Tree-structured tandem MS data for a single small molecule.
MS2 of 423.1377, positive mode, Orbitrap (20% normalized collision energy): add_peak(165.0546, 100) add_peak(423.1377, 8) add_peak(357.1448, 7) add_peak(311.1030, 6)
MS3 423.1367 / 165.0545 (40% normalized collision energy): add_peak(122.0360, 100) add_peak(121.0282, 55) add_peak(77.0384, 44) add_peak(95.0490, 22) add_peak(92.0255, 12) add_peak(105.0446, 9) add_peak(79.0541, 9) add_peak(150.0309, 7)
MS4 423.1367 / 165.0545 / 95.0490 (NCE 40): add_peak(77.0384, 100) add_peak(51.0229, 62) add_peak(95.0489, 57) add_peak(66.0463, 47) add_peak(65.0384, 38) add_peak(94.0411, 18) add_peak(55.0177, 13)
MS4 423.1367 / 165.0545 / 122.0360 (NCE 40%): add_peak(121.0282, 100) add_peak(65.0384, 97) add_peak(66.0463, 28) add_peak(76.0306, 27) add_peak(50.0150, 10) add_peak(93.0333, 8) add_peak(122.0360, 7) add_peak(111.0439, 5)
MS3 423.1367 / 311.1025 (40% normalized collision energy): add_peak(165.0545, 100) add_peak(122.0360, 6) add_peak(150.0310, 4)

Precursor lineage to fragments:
C23H23N2O4S+, minus C14H14N2OS gives C9H9O3+, minus C3H2O2 gives C6H7O+
C23H23N2O4S+, minus C14H14N2OS gives C9H9O3+, minus C2H3O gives C7H6O2+
C23H23N2O4S+, minus C6H8S gives C17H15N2O4+
Q: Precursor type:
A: [M+H]+
Q: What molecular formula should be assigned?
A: C23H22N2O4S
Q: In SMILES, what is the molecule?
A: COc1cccc(C(=O)Nc2ccc3c(c2)N(C(=O)c2cccs2)CCC3)c1OC
